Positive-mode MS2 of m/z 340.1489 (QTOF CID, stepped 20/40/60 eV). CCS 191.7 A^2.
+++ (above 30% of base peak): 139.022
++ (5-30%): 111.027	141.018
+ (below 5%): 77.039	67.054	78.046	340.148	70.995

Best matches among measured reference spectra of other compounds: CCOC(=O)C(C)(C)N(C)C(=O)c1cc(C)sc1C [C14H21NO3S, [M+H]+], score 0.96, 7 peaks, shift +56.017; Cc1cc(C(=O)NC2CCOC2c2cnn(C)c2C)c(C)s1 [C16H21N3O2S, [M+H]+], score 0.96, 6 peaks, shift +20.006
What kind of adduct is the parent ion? [M+H]+
Candidate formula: C19H21N3OS
Can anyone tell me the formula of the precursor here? C19H22N3OS+
Notes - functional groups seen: amide; tertiary amine; nitrile; benzene ring; piperazine; thiophene
Which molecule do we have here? 4-{[4-(2,5-dimethylthiophene-3-carbonyl)piperazin-1-yl]methyl}benzonitrile
Structure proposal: c1(C(=O)N2CCN(Cc3ccc(C#N)cc3)CC2)cc(C)sc1C
